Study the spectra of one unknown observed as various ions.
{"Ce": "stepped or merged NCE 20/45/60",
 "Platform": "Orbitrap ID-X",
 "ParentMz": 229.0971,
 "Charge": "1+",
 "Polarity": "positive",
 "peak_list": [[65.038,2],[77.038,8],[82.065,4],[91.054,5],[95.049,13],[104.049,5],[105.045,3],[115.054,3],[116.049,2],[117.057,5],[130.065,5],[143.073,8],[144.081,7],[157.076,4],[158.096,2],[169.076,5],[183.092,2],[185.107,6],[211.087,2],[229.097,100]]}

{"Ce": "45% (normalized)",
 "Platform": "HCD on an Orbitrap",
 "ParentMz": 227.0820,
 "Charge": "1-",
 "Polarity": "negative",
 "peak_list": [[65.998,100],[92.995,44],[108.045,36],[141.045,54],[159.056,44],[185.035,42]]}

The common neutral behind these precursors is 228.0898 from 229.0971 as [M+H]+; 228.0893 from 227.0820 as [M-H]-.
formula: C13H12N2O2
fragments: from the [M+H]+ precursor, 185.107 C12H13N2+; 169.076 C11H9N2+; 157.076 C10H9N2+; 105.045 C6H5N2+; 77.038 C6H5+
smiles: OC(=O)c1cnn(-c2ccccc2)c1C1CC1
name: 5-cyclopropyl-1-phenyl-1H-pyrazole-4-carboxylic acid
